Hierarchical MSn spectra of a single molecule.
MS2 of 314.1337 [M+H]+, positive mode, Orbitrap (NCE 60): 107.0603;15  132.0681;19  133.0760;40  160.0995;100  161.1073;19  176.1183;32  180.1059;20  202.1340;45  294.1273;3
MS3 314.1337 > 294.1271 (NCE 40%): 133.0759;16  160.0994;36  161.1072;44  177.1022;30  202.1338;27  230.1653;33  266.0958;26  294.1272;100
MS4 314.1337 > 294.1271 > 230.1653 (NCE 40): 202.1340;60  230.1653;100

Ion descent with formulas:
C14H21FN3O2S+ -(FH)-> C14H20N3O2S+
- Formula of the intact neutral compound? C14H20FN3O2S
- Deduced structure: O=S(=O)(c1ccnc(N2CCCC(F)C2)c1)N1CCCC1
